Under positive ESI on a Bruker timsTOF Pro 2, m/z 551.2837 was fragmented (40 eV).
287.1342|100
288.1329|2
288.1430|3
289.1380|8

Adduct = [2M+Na]+
Formula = C14H20N2O3
Precursor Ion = C28H40N4NaO6+
